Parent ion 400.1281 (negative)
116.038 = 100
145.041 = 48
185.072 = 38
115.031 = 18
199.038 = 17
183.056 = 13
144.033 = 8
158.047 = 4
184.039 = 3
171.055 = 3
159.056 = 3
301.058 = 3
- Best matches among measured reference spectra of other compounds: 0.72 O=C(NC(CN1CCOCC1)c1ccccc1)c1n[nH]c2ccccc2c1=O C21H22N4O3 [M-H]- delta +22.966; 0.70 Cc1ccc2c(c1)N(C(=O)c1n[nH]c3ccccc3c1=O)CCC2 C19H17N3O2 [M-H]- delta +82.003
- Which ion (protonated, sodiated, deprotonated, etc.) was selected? [M-H]-
- Identify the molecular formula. C21H18F3N3O2
- Assign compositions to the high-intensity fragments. 199.038 C10H6F3O-; 145.041 C8H5N2O-; 144.033 C8H4N2O-; 116.038 C7H4N2-; 115.031 C7H3N2-
- Write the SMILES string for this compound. c1ccc2c(=O)c(C(=O)N(C3CC3)C(C)c3cccc(C(F)(F)F)c3)n[nH]c2c1
- Instrument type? Bruker timsTOF Pro 2
- Which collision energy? 60 eV
- CCS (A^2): 192.1
